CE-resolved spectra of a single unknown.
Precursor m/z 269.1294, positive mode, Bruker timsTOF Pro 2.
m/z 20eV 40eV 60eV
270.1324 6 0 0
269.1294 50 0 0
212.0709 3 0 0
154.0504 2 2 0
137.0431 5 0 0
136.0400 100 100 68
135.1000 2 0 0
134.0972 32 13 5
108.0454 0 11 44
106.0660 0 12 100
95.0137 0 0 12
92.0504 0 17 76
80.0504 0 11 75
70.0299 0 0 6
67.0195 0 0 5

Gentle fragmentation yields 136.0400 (C7H6NO2+) as the main ion, while stronger fragmentation makes 106.0660 (C7H8N+) the main ion.
Which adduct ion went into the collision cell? [M+H]+. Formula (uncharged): C16H16N2O2. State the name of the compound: 2-methyl-5-(1,2,3,4-tetrahydroquinoline-1-carbonyl)-1,4-dihydropyridin-4-one. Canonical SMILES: c1[nH]c(C)cc(=O)c1C(=O)N1CCCc2ccccc21.
